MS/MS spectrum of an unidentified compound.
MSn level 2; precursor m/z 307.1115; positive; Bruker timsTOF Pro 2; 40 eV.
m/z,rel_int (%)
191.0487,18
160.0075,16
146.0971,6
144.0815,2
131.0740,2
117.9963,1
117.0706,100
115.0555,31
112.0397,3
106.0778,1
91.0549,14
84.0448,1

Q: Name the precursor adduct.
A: [M+H]+
Q: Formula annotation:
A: C15H18N2O3S
Q: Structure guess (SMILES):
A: Cc1noc(C)c1S(=O)(=O)N(C)C1Cc2ccccc2C1
